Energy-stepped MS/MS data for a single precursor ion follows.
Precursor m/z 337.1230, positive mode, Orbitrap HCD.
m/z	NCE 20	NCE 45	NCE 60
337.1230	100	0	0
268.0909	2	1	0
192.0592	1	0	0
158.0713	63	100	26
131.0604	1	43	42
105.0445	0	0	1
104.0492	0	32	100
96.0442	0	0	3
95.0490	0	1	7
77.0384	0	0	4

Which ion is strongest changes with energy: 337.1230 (C17H17N6S+) at the low end, 104.0492 (C7H6N+) at the high end.
Question: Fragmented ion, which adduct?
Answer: [M+H]+
Question: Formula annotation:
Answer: C17H16N6S
Question: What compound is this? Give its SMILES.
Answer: CCc1cc2c(NCc3ccc(-n4cncn4)cc3)ncnc2s1
